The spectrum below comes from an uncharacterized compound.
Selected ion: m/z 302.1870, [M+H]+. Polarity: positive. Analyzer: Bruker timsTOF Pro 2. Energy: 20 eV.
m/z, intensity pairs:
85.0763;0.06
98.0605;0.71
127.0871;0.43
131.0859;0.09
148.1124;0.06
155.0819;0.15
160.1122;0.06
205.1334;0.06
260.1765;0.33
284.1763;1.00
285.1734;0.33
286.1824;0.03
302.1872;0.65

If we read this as [M+H]+, the neutral should be 302.1870 - 1.0073 = 301.1797 Da.
10 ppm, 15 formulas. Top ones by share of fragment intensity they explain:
C8H25FN7O2P +1.9 ppm, 50%
C17H23N3O2 +2.3 ppm, 87%
C10H20FN9O +7.4 ppm, 54%
Result: C17H23N3O2 explains the most MS/MS signal at +2.3 ppm, RDBE 8.
How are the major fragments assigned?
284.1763 C17H22N3O+, loss of water (H2O)
260.1765 C15H22N3O+, loss of C2H2O
160.1122 C11H14N+, loss of C6H10N2O2
155.0819 C7H11N2O2+, loss of C10H13N
148.1124 C10H14N+, loss of C7H10N2O2
131.0859 C10H11+, loss of C7H13N3O2
127.0871 C6H11N2O+, loss of C11H13NO
98.0605 C5H8NO+, loss of C12H16N2O
85.0763 C4H9N2+, loss of C13H15NO2
Substructures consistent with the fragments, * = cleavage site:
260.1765 *CN(CCN*)CC(=O)NCC1(c2ccccc2)CC1
155.0819 *C(=O)CN1CCNC(=O)CC1
148.1124 *NCC1(c2ccccc2)CC1
131.0859 *CC1(c2ccccc2)CC1
Formula C17H23N3O2 - structure C1CN(CC(=O)NCC2(c3ccccc3)CC2)CCNC1=O.
